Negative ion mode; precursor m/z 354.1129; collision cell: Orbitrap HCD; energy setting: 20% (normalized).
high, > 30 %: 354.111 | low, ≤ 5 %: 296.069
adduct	[M-H]-
precursor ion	C18H17ClN5O-
formula	C18H18ClN5O
groups	alcohol; aniline nitrogen; benzene ring; pyridine; pyrimidine; aryl chloride
smiles	OCCCNc1cc(-c2ccnc(Nc3cccc(Cl)c3)n2)ccn1
